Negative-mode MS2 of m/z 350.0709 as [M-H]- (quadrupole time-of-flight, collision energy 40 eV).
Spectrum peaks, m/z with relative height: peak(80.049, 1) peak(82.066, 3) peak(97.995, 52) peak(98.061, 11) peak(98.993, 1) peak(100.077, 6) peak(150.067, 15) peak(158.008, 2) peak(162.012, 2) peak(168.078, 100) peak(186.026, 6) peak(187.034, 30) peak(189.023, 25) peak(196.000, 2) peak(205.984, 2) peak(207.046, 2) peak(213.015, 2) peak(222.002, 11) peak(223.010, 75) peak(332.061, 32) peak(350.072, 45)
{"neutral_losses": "H2O (water) to 332.061", "formula": "C16H18ClN3O2S", "rdbe": "9", "groups": "alcohol, urea, benzene ring, piperidine, thiazole, aryl chloride", "name": "N-{5-[(2-chlorophenyl)methyl]-1,3-thiazol-2-yl}-3-hydroxypiperidine-1-carboxamide", "smiles": "O=C(Nc1ncc(Cc2ccccc2Cl)s1)N1CCCC(O)C1"}
